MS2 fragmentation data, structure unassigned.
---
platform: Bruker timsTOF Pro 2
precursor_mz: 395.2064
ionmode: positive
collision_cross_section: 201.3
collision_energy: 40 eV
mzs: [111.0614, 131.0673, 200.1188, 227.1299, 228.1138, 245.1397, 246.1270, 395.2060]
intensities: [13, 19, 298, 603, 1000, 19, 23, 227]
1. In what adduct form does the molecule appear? [M+H]+
2. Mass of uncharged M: 394.1980
3. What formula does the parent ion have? C20H26F3N4O+
4. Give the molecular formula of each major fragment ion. 228.1138 C13H14N3O+; 200.1188 C12H14N3+
5. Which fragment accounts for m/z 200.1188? C12H14N3+
6. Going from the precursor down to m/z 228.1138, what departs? C7H12F3N
7. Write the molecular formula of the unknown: C20H25F3N4O
8. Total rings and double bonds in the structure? 9
9. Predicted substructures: amide; pyridine; imidazole; trifluoromethyl
10. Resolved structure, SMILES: Cc1cc(C(=O)NC2CCCC(C(F)(F)F)C2)c2nc3n(c2n1)CCCCC3
